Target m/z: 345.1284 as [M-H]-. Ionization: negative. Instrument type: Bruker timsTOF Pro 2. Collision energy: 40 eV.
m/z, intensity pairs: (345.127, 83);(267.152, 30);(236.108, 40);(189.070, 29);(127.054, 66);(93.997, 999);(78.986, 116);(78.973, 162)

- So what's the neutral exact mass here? 346.1351
- Precursor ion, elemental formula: C18H21N2O3S-
- Can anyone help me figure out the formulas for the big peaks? 93.997 CH4NO2S-, 78.986 CH3O2S-, 78.973 HNO2S-
- Deduce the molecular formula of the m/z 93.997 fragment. CH4NO2S-
- What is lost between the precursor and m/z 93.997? C17H17NO
- Top-ranked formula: C18H22N2O3S
- Count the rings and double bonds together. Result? 9
- Can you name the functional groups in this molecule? amide, sulfonamide, benzene ring, piperidine
- Known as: N-{[1-(naphthalene-2-carbonyl)piperidin-2-yl]methyl}methanesulfonamide
- Structure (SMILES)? CS(=O)(=O)NCC1CCCCN1C(=O)c1ccc2ccccc2c1
